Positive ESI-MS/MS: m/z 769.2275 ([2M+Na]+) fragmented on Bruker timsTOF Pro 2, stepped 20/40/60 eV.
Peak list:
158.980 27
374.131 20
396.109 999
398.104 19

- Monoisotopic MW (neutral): 373.1193
- Provide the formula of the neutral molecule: C19H20ClN3O3
- Inferred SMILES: O1CCN(C(=O)c2ccnc(-c3ccc(Cl)cc3)n2)CC12CCOCC2
